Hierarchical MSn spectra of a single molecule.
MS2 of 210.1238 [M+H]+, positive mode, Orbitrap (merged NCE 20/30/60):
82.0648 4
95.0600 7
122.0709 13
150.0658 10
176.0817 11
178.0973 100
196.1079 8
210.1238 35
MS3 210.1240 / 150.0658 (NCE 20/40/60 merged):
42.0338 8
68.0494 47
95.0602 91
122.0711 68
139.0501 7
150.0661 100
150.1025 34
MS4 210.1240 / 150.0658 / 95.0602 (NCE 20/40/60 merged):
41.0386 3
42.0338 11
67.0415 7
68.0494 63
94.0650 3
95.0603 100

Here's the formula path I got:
C10H16N3O2+, minus C3H8O gives C7H8N3O+, minus C2HNO gives C5H7N2+
Formula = C10H15N3O2
Smiles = C1(c2ncc(C(=O)OC)[nH]2)CCNCC1
